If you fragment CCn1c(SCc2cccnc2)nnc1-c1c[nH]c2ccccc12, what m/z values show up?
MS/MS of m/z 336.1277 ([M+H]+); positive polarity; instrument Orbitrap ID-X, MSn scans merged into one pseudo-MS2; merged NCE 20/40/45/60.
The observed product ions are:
-----
80.049,122 (C5H6N+)
92.049,98 (C6H6N+)
117.057,124 (C8H7N+)
124.021,274 (C6H6NS+)
143.060,297
158.071,107
169.076,154
185.082,436 (C10H9N4+)
213.113,526 (C12H13N4+)
216.046,579 (C10H8N4S+)
243.070,999 (C12H11N4S+)
336.127,724 (C18H18N5S+)
-----
